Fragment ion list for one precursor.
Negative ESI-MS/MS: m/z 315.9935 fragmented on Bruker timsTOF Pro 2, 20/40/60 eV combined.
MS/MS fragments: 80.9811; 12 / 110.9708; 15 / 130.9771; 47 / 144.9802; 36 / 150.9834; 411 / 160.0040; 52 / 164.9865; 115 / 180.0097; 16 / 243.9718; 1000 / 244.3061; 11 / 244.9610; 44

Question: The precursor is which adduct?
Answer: [M-H]-
Question: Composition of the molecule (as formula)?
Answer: C9H10F3NO4S2
Question: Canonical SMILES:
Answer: O=S(=O)(c1ccc(C(F)(F)F)s1)N(C)CCC(=O)O
Question: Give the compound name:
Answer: 3-[N-methyl-5-(trifluoromethyl)thiophene-2-sulfonamido]propanoic acid
